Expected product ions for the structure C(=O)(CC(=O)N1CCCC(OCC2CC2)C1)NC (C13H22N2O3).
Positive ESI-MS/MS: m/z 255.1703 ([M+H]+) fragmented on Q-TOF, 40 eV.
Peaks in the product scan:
# big peaks, >30%
84.080 [C5H10N+]	128.071 [C6H10NO2+]
# mid-size peaks, 5-30%
79.055 [C6H7+]	82.029 [C4H4NO+]	85.064 [C5H9O+]	92.048	110.061 [C6H8NO+]	114.090
Ion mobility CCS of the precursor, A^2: 158.6
